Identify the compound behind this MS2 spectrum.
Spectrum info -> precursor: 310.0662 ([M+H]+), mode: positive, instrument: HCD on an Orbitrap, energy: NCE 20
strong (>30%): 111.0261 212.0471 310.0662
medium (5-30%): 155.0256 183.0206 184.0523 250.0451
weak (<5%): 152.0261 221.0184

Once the [M+H]+ adduct is accounted for, M = 310.0662 - 1.0073 = 309.0589 Da.
Elemental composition C15H16ClNO2S (-0.3 ppm, RDBE 8), picked from 34 formulas within 5 ppm.
Candidate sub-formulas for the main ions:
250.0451 C13H13ClNS+, loss of C2H4O2
212.0471 C10H11ClNO2+, loss of C5H6S
184.0523 C9H11ClNO+, loss of C6H6OS
183.0206 C9H8ClO2+, loss of C6H9NS
155.0256 C8H8ClO+, loss of C7H9NOS
111.0261 C6H7S+, loss of C9H10ClNO2
Substructure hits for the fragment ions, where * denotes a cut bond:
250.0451 *C(NCCc1cccs1)c1ccccc1Cl
212.0471 *CNC(C(=O)OC)c1ccccc1Cl
184.0523 *CNC(C(*)=O)c1ccccc1Cl
183.0206 *C(C(=O)OC)c1ccccc1Cl
With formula C15H16ClNO2S, the structure that explains the spectrum is COC(=O)C(NCCc1cccs1)c1ccccc1Cl.
Remember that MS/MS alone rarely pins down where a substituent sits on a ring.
